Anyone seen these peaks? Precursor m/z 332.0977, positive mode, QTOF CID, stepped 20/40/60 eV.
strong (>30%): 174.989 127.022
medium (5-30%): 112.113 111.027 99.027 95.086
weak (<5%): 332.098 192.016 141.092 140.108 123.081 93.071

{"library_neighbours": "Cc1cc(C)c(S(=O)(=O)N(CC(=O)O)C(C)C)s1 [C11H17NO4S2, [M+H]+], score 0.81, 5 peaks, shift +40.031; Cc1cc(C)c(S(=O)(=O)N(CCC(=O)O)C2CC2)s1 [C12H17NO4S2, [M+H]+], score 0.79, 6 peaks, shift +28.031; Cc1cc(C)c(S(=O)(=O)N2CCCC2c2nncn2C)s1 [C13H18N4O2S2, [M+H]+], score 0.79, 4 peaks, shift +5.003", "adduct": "[M+H]+", "candidate_formulas": "C9H14ClN9O3 (-1.2 ppm), C14H21NO4S2 (-2.3 ppm), C11H22FNO5S2 (-5.8 ppm), C8H19Cl2N7O3 (-6.7 ppm), C12H15ClF5N3 (+8.9 ppm); 64 CHNOPSFCl formulas within 10 ppm", "formula": "C14H21NO4S2", "smiles": "Cc1cc(S(=O)(=O)NCC2CCC(C(=O)O)CC2)sc1C"}
